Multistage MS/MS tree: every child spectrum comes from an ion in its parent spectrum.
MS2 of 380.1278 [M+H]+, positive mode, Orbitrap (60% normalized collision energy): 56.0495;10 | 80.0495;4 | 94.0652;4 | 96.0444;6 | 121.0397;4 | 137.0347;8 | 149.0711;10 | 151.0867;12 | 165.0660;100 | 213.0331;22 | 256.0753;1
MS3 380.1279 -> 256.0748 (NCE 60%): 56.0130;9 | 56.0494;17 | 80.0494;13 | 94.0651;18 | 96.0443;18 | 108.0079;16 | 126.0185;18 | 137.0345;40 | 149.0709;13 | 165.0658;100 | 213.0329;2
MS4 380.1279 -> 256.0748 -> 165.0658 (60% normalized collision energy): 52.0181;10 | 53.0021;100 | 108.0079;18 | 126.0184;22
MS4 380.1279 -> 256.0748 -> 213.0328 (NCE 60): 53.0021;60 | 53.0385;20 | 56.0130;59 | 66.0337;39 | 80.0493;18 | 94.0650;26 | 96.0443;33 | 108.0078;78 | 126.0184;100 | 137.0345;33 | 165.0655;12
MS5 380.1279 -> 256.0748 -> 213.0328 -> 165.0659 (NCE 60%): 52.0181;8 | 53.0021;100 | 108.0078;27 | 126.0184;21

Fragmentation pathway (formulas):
C17H22N3O5S+ -(C7H8O2)-> C10H14N3O3S+ -(C2H5N)-> C8H9N2O3S+ -(OS)-> C8H9N2O2+
- Chemical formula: C17H21N3O5S
- Suggested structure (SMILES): COc1ccccc1OCCNS(=O)(=O)c1cc2n(c1)CCCNC2=O
